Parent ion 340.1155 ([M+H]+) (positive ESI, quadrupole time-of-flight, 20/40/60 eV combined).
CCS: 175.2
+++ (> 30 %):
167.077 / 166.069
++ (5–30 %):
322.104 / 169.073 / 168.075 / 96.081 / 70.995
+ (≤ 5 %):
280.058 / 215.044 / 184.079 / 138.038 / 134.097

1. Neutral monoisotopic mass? 339.1075
2. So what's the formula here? C15H21N3O2S2
3. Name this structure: 5-{[(2-cyclopentyl-1,3-thiazol-4-yl)methanesulfinyl]methyl}-3-(propan-2-yl)-1,2,4-oxadiazole
4. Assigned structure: n1c(C(C)C)noc1CS(=O)Cc1csc(C2CCCC2)n1
